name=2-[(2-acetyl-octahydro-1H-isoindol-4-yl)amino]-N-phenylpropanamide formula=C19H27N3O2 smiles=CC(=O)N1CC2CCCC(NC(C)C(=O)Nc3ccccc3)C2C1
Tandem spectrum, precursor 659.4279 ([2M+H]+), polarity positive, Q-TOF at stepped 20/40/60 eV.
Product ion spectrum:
# Big peaks, >30%
330.218 [C19H28N3O2+]	209.165 [C12H21N2O+]
# Mid-size peaks, 5-30%
124.112 [C8H14N+]
# Small peaks, <5%
166.123 [C10H16NO+]	122.096 [C8H12N+]
CCS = 248.8
